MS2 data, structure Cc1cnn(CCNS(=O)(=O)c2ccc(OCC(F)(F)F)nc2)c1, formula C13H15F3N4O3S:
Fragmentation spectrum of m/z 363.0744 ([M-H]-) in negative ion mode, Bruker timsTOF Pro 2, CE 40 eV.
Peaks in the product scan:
# s (>30%)
81.0449 [C4H5N2-] / 185.0025 [C6H5N2O3S-] / 255.0056 [C7H6F3N2O3S-]
# m (5-30%)
121.0402 / 156.9839 / 171.9947 / 176.0327 [C7H5F3NO-] / 363.0725 [C13H14F3N4O3S-]
